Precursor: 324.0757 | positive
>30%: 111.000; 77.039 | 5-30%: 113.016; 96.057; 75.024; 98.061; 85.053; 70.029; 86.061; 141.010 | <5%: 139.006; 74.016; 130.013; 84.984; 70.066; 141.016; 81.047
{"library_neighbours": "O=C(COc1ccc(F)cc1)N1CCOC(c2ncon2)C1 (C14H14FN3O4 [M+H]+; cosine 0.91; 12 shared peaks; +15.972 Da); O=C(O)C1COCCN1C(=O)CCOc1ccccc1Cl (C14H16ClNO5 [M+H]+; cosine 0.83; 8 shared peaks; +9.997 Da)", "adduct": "[M+H]+", "candidate_formulas": "C7H13F4N5O3S (+2.8 ppm), C14H14ClN3O4 (+3.5 ppm), C10H18N3O5PS (-6.4 ppm); 79 CHNOPSFCl formulas within 10 ppm", "formula": "C14H14ClN3O4", "fragments": "113.016 C6H6Cl+; 111.000 C6H4Cl+; 98.061 C5H8NO+; 96.057 C4H6N3+; 85.053 C4H7NO+; 77.039 C6H5+; 75.024 C6H3+; 70.029 C3H4NO+", "diagnostic_ions": "77.039 = phenyl", "groups": "amide; benzene ring; morpholine; aryl chloride", "smiles": "c1(C2CN(C(=O)COc3ccccc3Cl)CCO2)ncon1", "instrument": "Bruker timsTOF Pro 2", "collision_energy": "60 eV", "ccs": "168.2"}
